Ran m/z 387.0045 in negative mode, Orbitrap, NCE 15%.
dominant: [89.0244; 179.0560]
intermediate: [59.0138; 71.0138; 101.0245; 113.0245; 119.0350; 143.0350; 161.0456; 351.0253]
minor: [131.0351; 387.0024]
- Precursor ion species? [M+Cl]-
- Best-fit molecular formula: C16H13ClO7
- Present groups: ketone, phenol, alcohol, methoxy, benzene ring
- State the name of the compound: (1R)-2-chloro-1,7-dihydroxy-3,9-dimethoxy-1-methylbenzo[c]chromene-4,6-dione
- What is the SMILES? COC1=C(Cl)C(C)(O)c2c(oc(=O)c3c(O)cc(OC)cc23)C1=O
- In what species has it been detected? Rhizopycnis vagum
